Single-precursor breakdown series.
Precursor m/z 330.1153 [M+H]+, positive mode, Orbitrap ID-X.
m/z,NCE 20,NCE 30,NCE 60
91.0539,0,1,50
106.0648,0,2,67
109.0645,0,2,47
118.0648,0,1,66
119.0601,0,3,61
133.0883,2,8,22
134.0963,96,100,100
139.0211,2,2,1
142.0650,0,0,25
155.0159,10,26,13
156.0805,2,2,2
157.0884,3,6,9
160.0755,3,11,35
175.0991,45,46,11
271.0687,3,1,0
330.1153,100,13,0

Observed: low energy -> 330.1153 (C18H20NO3S+) base peak; high energy -> 134.0963 (C9H12N+) base peak.
{"fragments": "175.0991 C11H13NO+; 160.0755 C10H10NO+; 155.0159 C7H7O2S+; 142.0650 C10H8N+; 134.0963 C9H12N+; 133.0883 C9H11N+; 118.0648 C8H8N+; 106.0648 C7H8N+", "formula": "C18H19NO3S", "smiles": "Cc1ccc(S(=O)(=O)CC(=O)N2c3ccccc3CC2C)cc1"}
